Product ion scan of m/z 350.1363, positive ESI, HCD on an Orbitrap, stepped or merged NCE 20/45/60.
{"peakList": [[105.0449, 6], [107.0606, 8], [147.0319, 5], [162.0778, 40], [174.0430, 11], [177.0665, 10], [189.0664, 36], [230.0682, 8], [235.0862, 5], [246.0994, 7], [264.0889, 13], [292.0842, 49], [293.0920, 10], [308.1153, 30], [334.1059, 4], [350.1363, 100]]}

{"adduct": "[M+H]+", "formula": "C17H15N7O2", "class": "Organoheterocyclic compounds > Diazanaphthalenes > Benzodiazines", "smiles": "COc1cc2ncnc(-n3nc(-c4ccccn4)nc3N)c2cc1OC"}
